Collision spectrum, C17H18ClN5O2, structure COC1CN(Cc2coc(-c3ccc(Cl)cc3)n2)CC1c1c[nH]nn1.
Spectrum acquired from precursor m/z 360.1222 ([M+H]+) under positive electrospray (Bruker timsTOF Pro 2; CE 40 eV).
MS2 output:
ProductMz | I(rel) | annotation
:--- | :--- | :---
80.051 | 45 | C5H6N+
102.047 | 60 | 
108.069 | 49 | C6H8N2+
137.016 | 999 | 
138.995 | 21 | 
164.027 | 259 | C9H7ClN+
192.022 | 122 | C10H7ClNO+
Collision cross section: 187.1
